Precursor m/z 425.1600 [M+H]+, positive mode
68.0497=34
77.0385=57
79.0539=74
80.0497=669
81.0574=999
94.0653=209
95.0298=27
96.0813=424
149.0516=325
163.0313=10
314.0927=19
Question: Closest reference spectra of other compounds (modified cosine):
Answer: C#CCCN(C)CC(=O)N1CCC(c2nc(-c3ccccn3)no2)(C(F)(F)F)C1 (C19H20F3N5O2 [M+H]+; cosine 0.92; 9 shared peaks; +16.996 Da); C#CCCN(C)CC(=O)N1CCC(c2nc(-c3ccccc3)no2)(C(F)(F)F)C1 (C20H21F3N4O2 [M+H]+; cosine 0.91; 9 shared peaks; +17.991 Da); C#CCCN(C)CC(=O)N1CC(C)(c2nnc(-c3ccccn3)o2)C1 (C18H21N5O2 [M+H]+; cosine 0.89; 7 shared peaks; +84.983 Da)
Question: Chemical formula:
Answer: C20H20F4N4O2
Question: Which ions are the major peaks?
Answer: 96.0813 C6H10N+; 94.0653 C6H8N+; 80.0497 C5H6N+; 79.0539 C6H7+; 77.0385 C6H5+
Question: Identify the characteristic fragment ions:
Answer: 77.0385 = phenyl
Question: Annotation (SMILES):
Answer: C(C(=O)N1CCC(c2nc(-c3cccc(F)c3)no2)(C(F)(F)F)C1)N(C)CCC#C
Question: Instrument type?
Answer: Bruker timsTOF Pro 2
Question: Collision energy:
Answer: 60 eV
Question: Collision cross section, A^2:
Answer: 195.8
